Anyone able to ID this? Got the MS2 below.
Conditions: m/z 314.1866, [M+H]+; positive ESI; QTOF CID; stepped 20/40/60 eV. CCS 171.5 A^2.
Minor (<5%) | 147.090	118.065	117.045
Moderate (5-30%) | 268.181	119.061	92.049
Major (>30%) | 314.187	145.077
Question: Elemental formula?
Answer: C18H23N3O2
Question: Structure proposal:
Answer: Cc1ccc2nc(CN3C(C(=O)O)CC4CCCCC43)cn2c1
